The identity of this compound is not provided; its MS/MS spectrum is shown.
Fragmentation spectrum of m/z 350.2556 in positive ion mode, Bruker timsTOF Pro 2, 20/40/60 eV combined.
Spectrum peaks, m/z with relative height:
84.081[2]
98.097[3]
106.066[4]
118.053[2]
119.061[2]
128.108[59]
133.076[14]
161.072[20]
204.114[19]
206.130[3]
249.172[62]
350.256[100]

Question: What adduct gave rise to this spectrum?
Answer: [M+H]+
Question: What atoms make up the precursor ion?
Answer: C18H32N5O2+
Question: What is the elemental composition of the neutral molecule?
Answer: C18H31N5O2
Question: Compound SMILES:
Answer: CC1CN(CCN2CCCC(c3n[nH]cc3C(=O)N(C)C)C2)CCO1
